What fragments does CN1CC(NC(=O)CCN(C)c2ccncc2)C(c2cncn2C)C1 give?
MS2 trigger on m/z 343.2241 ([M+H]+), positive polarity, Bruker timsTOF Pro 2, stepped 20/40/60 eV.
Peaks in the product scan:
78.0357   3% = C5H4N+
80.0484   4%
94.0655   6% = C6H8N+
107.0620   6% = C6H7N2+
109.0773   4% = C6H9N2+
111.0826   3%
121.0756   72% = C7H9N2+
122.0704   3%
123.0561   3% = C6H7N2O+
123.0941   4% = C7H11N2+
125.0725   2% = C6H9N2O+
135.0929   2% = C8H11N2+
178.1009   3% = C9H12N3O+
235.1493   4%
300.1837   3% = C16H22N5O+
343.2247   100% = C18H27N6O+
CCS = 178.0
